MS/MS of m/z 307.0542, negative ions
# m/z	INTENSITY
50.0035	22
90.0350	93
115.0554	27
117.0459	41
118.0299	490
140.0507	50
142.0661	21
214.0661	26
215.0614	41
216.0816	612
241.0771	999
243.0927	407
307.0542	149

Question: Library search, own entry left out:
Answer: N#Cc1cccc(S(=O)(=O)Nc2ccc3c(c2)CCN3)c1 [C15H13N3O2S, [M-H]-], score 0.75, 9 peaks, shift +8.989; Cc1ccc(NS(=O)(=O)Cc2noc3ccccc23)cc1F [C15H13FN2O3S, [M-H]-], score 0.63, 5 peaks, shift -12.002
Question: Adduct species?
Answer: [M-H]-
Question: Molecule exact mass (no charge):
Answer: 308.0619
Question: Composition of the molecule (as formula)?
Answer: C17H12N2O2S
Question: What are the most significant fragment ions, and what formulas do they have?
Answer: 140.0507 C10H6N-
Question: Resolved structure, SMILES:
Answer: c12ccccc1cccc2NS(=O)(=O)c1ccc(C#N)cc1
Question: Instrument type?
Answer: Orbitrap ID-X, MSn scans merged into one pseudo-MS2
Question: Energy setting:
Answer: stepped or merged NCE 20/40/45/60
